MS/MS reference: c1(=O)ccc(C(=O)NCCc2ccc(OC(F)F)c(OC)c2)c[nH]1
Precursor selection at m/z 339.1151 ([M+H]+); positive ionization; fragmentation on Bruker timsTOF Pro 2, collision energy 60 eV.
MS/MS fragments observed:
77.039 40
89.039 24
90.047 28
91.055 59
94.029 44
95.037 37
103.055 29
118.042 39
119.049 26
122.024 100
136.048 15
151.076 12
